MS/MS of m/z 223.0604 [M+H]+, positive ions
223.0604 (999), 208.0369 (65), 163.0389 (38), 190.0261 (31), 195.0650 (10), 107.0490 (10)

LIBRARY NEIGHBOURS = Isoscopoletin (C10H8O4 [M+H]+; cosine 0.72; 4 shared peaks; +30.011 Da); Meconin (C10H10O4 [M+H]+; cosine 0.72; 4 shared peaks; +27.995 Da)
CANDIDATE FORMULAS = C11H10O5 (+1.4 ppm), C9H12F2O2S (+2.3 ppm), C12H14S2 (-2.6 ppm), C8H11FO6 (-3.8 ppm), C12H6N4O (-4.7 ppm); 6 CHNOPSFCl formulas within 5 ppm
FORMULA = C11H10O5
RDBE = 7
CLASS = Hydroxycoumarins
SMILES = COc1cc2ccc(=O)oc2c(O)c1OC
NAME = Fraxidin
REPORTED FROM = Saposhnikovia divaricata, Salsola laricifolia, among others
INSTRUMENT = Orbitrap ID-X
COLLISION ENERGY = NCE 20%
